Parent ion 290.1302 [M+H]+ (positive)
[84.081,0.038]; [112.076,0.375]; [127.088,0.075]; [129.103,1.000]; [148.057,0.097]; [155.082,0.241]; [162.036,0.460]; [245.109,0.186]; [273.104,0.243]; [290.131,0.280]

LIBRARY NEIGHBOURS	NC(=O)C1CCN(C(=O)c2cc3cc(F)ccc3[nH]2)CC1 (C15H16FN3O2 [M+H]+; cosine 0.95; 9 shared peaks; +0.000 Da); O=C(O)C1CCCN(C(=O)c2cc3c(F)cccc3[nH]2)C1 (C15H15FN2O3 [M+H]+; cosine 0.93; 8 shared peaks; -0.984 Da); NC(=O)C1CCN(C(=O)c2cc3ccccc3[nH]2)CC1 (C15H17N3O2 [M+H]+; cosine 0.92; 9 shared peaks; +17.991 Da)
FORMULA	C15H16FN3O2
PRECURSOR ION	C15H17FN3O2+
FRAGMENTS	273.104 C15H14FN2O2+; 245.109 C14H14FN2O+; 162.036 C9H5FNO+; 155.082 C7H11N2O2+; 129.103 C6H13N2O+; 127.088 C6H11N2O+; 112.076 C6H10NO+; 84.081 C5H10N+
NEUTRAL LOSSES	H3N (ammonia) to 273.104; CH3NO (formamide (or NH3 + CO)) to 245.109
DIAGNOSTIC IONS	84.081 = tetrahydropyridinium (piperidine type)
RDBE	9
SMILES	NC(=O)C1CCN(C(=O)c2cc3c(F)cccc3[nH]2)CC1
INSTRUMENT	Bruker timsTOF Pro 2
COLLISION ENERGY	20 eV
CCS	165.5
